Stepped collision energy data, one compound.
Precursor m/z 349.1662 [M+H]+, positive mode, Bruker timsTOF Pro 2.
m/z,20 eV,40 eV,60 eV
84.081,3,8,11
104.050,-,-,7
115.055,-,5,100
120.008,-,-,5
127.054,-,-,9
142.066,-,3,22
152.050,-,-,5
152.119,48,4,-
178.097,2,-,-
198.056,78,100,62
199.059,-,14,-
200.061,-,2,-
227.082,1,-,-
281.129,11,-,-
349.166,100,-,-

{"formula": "C20H20N4O2", "name": "6-phenyl-3-[3-(1H-pyrazol-1-yl)piperidine-1-carbonyl]-1,2-dihydropyridin-2-one", "smiles": "C1C(n2cccn2)CCCN1C(=O)c1ccc(-c2ccccc2)[nH]c1=O"}
